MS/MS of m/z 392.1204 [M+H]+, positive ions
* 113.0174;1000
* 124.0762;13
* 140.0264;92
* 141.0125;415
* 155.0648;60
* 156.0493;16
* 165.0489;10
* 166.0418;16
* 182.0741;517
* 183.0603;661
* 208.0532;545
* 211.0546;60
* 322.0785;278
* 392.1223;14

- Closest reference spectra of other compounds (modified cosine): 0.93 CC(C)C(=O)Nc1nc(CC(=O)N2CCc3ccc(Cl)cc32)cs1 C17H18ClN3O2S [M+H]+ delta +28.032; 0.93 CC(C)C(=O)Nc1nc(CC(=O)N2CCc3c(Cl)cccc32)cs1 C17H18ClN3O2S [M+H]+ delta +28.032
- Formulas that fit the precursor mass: C17H21N5O2S2 (-1.4 ppm), C19H22ClN3O2S (+2.6 ppm), C17H18FN5O3S (+4.3 ppm), C22H18FN3OS (-6.0 ppm), C12H21N7O4S2 (+8.9 ppm); 140 CHNOPSFCl formulas within 10 ppm
- Neutral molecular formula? C19H22ClN3O2S
- Write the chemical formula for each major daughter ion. 208.0532 C9H10N3OS+, 182.0741 C8H12N3S+, 113.0174 C4H5N2S+
- Please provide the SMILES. CC(C)C(=O)Nc1nc(CC(=O)N2CC(C)(C)c3c(Cl)cccc32)cs1
- MS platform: Bruker timsTOF Pro 2
- Energy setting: 40 eV
- CCS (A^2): 200.5
